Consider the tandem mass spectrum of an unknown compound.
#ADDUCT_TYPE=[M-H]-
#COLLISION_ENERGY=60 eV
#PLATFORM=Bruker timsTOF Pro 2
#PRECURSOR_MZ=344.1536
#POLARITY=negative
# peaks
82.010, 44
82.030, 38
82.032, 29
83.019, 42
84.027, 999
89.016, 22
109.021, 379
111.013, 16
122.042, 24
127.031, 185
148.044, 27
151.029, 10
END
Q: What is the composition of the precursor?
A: C17H19FN5O2-
Q: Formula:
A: C17H20FN5O2
Q: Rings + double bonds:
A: 10
Q: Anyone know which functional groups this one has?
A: amide, lactam, pyrazole, aryl fluoride
Q: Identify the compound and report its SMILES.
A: Cn1nccc1C1C(NC(=O)c2cc(F)c[nH]2)CCC(=O)N1C1CC1
